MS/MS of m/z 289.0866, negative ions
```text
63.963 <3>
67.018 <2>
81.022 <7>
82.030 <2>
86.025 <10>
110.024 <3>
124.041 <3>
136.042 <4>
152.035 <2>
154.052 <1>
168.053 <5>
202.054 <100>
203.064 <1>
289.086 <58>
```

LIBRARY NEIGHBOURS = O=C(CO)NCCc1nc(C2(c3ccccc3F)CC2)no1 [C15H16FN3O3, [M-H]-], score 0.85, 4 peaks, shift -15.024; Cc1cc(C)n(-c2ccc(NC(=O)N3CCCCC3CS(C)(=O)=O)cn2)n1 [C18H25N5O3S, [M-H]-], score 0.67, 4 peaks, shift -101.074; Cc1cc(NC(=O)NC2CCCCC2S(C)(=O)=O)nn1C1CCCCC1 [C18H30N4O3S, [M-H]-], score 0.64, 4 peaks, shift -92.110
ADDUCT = [M-H]-
FORMULA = C11H18N2O5S
FRAGMENTS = 202.054 C8H12NO3S-, 86.025 C3H4NO2-, 81.022 C4H3NO-
SMILES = CC(C)(C)NS(=O)(=O)c1ccc(C(=O)NCCO)o1
NAME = 5-(tert-butylsulfamoyl)-N-(2-hydroxyethyl)furan-2-carboxamide
INSTRUMENT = Bruker timsTOF Pro 2
COLLISION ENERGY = stepped 20/40/60 eV
CCS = 168.2
